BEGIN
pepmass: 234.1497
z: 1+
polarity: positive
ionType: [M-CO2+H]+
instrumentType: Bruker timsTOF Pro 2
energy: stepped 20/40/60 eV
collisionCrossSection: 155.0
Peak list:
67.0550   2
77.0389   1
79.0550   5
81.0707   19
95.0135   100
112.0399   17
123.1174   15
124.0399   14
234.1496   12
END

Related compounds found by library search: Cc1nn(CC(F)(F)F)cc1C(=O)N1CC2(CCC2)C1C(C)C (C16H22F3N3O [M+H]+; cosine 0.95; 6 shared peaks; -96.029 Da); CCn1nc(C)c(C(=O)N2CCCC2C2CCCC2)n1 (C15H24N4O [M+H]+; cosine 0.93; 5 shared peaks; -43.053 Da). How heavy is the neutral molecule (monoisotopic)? 277.1314. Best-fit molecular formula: C15H19NO4. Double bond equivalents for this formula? 7. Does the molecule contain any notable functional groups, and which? carboxylic acid, amide, benzene ring. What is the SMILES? CC1CN(C(=O)Cc2cccc(C(=O)O)c2)CCCO1.
